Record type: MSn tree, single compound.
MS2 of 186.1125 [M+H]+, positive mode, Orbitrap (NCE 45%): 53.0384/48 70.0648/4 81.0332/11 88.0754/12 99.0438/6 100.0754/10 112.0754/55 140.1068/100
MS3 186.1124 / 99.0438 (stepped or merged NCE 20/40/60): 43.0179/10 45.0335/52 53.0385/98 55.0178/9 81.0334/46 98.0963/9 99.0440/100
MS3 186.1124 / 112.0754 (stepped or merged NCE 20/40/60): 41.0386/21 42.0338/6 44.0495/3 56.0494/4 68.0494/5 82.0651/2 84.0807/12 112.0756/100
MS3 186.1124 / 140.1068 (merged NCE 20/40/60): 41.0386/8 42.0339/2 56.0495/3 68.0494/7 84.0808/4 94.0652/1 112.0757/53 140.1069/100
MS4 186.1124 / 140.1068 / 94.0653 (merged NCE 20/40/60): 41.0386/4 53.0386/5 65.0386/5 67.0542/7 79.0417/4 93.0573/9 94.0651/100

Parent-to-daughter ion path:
C9H16NO3+, minus C4H9NO gives C5H7O2+
C9H16NO3+, minus C3H6O2 gives C6H10NO+
C9H16NO3+, minus CH2O2 gives C8H14NO+, minus C2H6O gives C6H8N+
Formula	C9H15NO3
Class	Organic acids and derivatives / Carboxylic acids and derivatives
Name	1-(morpholin-4-yl)cyclobutane-1-carboxylic acid
Smiles	O=C(O)C1(N2CCOCC2)CCC1
